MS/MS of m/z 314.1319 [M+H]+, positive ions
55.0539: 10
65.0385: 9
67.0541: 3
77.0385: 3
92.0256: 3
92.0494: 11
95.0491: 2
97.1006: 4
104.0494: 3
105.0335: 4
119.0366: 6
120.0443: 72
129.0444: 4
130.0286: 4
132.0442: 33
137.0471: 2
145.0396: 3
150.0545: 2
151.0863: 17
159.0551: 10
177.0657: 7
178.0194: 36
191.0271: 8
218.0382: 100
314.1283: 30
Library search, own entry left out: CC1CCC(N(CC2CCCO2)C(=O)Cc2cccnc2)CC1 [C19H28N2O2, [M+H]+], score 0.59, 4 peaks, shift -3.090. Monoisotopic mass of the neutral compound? 313.1249. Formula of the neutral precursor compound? C17H19N3OS. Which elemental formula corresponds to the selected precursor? C17H20N3OS+. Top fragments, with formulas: 218.0382 C10H8N3OS+, 191.0271 C9H7N2OS+, 178.0194 C8H6N2OS+, 159.0551 C9H7N2O+, 55.0539 C4H7+. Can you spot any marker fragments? 77.0385 = phenyl. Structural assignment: N#CCSc1nc2ccccc2c(=O)n1CC1CCCCC1. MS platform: Orbitrap ID-X, MSn scans merged into one pseudo-MS2. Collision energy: merged NCE 20/30/40/60.
